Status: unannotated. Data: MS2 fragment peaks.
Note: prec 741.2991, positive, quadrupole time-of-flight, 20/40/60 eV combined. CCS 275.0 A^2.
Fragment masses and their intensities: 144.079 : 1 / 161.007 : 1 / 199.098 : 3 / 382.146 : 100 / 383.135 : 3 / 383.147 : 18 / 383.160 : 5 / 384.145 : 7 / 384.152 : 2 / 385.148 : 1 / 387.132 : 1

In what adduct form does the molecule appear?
[2M+Na]+
Which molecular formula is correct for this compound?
C20H25NO3S
Anyone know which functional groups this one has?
amide, sulfone, benzene ring
SMILES:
c1(CCCS(=O)(=O)C(C)C(=O)NC(C)c2ccccc2)ccccc1
